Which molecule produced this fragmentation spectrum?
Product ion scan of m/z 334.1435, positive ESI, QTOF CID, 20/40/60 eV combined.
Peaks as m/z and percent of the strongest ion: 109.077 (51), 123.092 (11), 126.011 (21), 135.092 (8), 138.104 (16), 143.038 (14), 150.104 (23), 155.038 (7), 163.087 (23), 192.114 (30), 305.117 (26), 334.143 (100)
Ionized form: [M+H]+. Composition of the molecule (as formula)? C16H20ClN5O. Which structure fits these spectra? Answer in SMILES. Cc1c(C2CNCC2C(=O)NCc2ccc(Cl)cn2)cnn1C.
